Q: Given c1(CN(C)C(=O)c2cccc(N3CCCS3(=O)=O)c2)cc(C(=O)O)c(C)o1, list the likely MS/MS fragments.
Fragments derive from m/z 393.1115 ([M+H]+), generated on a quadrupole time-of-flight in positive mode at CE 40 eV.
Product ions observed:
224.038 100
139.040 91
106.065 13
121.027 12
163.089 11
117.055 10
163.085 10
134.096 9
196.040 7
274.036 4
Collision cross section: 199.6
